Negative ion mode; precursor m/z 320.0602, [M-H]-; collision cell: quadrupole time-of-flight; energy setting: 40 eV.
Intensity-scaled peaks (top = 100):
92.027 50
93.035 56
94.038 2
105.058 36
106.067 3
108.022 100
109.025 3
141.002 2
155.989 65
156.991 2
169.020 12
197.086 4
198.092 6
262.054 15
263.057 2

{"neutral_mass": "321.0671", "precursor_ion": "C15H14NO5S-", "fragments": "155.989 C6H4O3S-; 93.035 C6H5O-; 92.027 C6H4O-", "formula": "C15H15NO5S", "rdbe": "9", "groups": "carboxylic acid; aniline nitrogen; sulfonamide; benzene ring", "smiles": "Cc1cccc(NS(=O)(=O)c2ccc(OCC(=O)O)cc2)c1"}
